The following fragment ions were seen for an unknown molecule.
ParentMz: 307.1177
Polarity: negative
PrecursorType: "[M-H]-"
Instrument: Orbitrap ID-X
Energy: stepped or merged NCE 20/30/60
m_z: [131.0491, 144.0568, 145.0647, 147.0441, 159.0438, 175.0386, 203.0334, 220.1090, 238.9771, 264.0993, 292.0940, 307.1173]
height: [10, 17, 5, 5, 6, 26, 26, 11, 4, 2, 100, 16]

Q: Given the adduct [M-H]-, what is the neutral mass? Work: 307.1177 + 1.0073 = 308.1250 Da.
Against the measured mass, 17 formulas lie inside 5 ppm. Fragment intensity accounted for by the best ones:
C9H17FN6O5 +1.7 ppm, 43%
C7H19F3N6O2S +2.4 ppm, 42%
C16H20O6 -3.3 ppm, 50%
C12H17ClN8 -4.8 ppm, 48%
m/z 203.0334 fits C11H7O4- from C16H20O6 but has no sub-formula in C12H17ClN8.
Top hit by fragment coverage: C16H20O6 [-3.3 ppm, RDBE 7]
Sub-formulas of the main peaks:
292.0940 C15H16O6-, loss of a methyl radical (CH3)
220.1090 C13H16O3-, loss of C3H3O3
203.0334 C11H7O4-, loss of C5H12O2
175.0386 C10H7O3-, loss of C6H12O3
159.0438 C10H7O2-, loss of C6H12O4
144.0568 C10H8O-, loss of C6H11O5
131.0491 C9H7O-, loss of C7H12O5
The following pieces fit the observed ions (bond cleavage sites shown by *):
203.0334 *c1c(C)c2cc(OC)c(O)cc2oc1=O
175.0386 *c1cc2c(C)c(*)c(=O)oc2cc1O
Structure: COCCOCCc1c(C)c2cc(OC)c(O)cc2oc1=O (C16H20O6).
